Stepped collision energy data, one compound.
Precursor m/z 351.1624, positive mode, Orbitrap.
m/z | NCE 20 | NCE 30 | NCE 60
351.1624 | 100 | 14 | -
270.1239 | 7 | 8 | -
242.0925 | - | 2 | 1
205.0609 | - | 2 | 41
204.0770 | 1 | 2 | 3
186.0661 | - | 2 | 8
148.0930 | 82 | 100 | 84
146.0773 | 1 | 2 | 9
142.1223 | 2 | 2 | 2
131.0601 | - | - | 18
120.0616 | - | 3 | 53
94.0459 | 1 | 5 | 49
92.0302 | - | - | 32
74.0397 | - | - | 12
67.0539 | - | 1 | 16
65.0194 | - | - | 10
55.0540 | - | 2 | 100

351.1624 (C17H21F2N4O2+) rules the low-energy spectrum, and 55.0540 (C4H7+) rules the high-energy one.
Question: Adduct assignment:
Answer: [M+H]+
Question: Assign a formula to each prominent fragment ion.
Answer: 148.0930 C7H12F2N+; 131.0601 C8H7N2+; 120.0616 C5H8F2N+; 94.0459 C3H6F2N+; 92.0302 C3H4F2N+; 74.0397 C3H5FN+; 67.0539 C5H7+; 55.0540 C4H7+
Question: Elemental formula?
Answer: C17H20F2N4O2
Question: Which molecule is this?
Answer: N-[1-(2,2-difluoroethyl)piperidin-4-yl]-2-(2-methylpyridin-4-yl)-1,3-oxazole-4-carboxamide
Question: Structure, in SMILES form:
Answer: n1c(C(=O)NC2CCN(CC(F)F)CC2)coc1-c1ccnc(C)c1
